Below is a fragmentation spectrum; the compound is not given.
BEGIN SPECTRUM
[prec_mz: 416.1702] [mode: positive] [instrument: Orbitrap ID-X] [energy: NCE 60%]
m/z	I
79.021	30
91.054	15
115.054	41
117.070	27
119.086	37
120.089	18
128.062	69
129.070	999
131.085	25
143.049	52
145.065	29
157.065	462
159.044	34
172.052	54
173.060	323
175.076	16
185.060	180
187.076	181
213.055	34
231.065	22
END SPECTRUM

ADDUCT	[M+NH4]+
FORMULA	C22H22O7
NP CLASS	Shikimates and Phenylpropanoids > Lignans
GROUPS	lactone; methoxy; benzene ring
SMILES	COc1cc(C2c3cc4c(cc3CC3COC(=O)C32)OCO4)cc(OC)c1OC
NAME	Deoxypodophyllotoxin
